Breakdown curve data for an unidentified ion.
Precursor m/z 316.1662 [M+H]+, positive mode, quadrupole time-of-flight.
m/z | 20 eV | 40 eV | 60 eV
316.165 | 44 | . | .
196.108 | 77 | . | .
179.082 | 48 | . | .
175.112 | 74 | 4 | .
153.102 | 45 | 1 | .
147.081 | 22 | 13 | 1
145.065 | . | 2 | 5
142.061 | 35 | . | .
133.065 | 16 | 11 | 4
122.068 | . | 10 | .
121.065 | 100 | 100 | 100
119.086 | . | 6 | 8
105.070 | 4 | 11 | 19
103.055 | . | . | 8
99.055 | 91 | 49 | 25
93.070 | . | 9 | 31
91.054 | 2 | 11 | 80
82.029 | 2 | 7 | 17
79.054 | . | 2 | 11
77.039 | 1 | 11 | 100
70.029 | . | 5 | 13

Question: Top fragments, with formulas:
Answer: 179.082 C9H11N2O2+; 175.112 C12H15O+; 153.102 C8H13N2O+; 147.081 C10H11O+; 142.061 C5H8N3O2+; 133.065 C9H9O+; 121.065 C8H9O+; 105.070 C8H9+
Question: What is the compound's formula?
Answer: C17H21N3O3
Question: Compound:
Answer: 1-{[2-(cyclopropylmethoxy)-4-methylphenyl]methyl}-3-[(1,2-oxazol-3-yl)methyl]urea
Question: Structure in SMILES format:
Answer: Cc1ccc(CNC(=O)NCc2ccon2)c(OCC2CC2)c1
